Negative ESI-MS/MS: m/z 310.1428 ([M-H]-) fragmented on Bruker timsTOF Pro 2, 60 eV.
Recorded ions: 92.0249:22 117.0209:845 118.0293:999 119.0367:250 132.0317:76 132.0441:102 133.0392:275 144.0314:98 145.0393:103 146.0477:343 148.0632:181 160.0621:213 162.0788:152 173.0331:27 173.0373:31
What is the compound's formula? C15H17N7O
SMILES: CN(CC(=O)NCCc1ccccn1)c1ncnc2nc[nH]c12
